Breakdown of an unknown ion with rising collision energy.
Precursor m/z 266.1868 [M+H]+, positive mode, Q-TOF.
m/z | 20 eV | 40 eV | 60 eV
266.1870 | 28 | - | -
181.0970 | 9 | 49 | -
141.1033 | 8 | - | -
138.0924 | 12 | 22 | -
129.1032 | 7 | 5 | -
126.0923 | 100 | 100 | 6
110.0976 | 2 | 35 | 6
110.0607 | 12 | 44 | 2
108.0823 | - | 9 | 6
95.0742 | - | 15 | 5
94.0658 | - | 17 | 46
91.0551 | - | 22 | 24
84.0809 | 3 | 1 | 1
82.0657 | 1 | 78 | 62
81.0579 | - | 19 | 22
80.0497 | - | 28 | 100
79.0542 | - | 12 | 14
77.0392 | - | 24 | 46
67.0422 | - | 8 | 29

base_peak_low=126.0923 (C7H12NO+); base_peak_high=80.0497 (C5H6N+)
Q: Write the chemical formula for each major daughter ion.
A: 181.0970 C9H13N2O2+; 138.0924 C8H12NO+; 126.0923 C7H12NO+; 110.0976 C7H12N+; 110.0607 C6H8NO+; 95.0742 C6H9N+; 94.0658 C6H8N+; 82.0657 C5H8N+
Q: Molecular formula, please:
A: C14H23N3O2
Q: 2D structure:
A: CCc1noc(CC)c1CNC(=O)NC1CC(C)C1
